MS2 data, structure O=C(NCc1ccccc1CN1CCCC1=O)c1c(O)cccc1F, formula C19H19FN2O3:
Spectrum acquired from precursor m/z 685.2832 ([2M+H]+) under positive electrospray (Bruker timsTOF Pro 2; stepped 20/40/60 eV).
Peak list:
105.070	3
120.083	3
188.107	24
205.133	4
343.145	100
CCS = 242.5
